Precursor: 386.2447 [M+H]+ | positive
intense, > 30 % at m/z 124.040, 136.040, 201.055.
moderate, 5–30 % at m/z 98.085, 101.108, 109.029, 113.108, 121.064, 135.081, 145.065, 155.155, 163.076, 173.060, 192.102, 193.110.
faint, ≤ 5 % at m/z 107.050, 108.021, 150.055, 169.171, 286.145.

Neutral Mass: 385.2365
Formula: C22H31N3O3
Smiles: CC(C)C(CNC(=O)c1occc1COc1ccccc1)N1CCN(C)CC1
Instrument: Bruker timsTOF Pro 2
Collision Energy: 40 eV
Ccs: 192.7
